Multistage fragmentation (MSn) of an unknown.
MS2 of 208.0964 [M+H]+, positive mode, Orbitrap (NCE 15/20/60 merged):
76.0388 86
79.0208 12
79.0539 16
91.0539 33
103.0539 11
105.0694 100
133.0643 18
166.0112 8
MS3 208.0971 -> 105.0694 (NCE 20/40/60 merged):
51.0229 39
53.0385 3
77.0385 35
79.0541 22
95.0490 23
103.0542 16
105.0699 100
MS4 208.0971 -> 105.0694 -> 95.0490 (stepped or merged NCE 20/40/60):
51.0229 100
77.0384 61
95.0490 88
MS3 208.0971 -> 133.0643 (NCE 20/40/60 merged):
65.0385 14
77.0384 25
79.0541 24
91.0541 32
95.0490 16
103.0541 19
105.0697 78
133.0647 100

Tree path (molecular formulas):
C11H14NO3+ -(C3H5NO3)-> C8H9+
C11H14NO3+ -(C2H5NO2)-> C9H9O+
Top-ranked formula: C11H13NO3. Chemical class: Organic acids and derivatives / Carboxylic acids and derivatives. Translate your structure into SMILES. O=C(O)CNC(=O)CCc1ccccc1. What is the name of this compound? Phenylpropionylglycine.
